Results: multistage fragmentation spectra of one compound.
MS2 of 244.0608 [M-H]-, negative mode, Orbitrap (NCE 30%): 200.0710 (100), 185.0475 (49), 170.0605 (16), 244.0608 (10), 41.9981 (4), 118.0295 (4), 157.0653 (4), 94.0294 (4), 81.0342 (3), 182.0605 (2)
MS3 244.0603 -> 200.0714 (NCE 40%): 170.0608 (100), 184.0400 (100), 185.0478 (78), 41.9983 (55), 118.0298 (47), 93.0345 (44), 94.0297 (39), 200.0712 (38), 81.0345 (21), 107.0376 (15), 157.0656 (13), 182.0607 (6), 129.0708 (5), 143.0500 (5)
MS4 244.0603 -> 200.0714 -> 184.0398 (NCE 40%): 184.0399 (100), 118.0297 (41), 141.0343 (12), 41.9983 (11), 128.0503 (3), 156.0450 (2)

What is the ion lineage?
C13H10NO4- -(CO2)-> C12H10NO2- -(CH4)-> C11H6NO2-
Deduce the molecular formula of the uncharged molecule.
C13H11NO4
Structure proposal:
COc1ccccc1-c1ccc(C(=O)O)c(=O)[nH]1
